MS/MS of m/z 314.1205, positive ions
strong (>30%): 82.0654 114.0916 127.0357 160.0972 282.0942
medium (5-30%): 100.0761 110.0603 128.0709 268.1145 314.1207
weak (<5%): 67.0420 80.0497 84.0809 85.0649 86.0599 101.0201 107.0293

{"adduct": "[M+H]+", "formula": "C15H17F2NO4", "fragments": "282.0942 C14H14F2NO3+, 127.0357 C7H5F2+, 114.0916 C6H12NO+", "neutral_losses": "CH4O (methanol) to 282.0942", "smiles": "COCC1(C(=O)O)CCCN1C(=O)Cc1c(F)cccc1F", "instrument": "Bruker timsTOF Pro 2", "collision_energy": "20/40/60 eV combined", "ccs": "162.7"}
